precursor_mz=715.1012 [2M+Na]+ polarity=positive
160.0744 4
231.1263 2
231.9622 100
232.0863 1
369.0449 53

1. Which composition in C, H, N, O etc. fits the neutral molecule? C15H14N4O2S2
2. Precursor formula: C30H28N8NaO4S4+
3. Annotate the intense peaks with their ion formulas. 369.0449 C15H14N4NaO2S2+, 160.0744 C8H11NNaO+
4. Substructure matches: urea; furan; thiophene
5. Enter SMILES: O=C(Nc1nnc(-c2ccsc2)s1)N(Cc1ccoc1)C1CC1
6. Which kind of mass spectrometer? Bruker timsTOF Pro 2
7. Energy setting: 60 eV
8. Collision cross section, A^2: 263.1
